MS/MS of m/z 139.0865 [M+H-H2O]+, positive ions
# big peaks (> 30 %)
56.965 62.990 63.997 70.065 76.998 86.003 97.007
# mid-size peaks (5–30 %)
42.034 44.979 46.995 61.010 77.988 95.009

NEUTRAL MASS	156.0899
CANDIDATE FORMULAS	C7H12N2O2 (-0.6 ppm)
FORMULA	C7H12N2O2
INSTRUMENT	Orbitrap ID-X
COLLISION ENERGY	NCE 60%
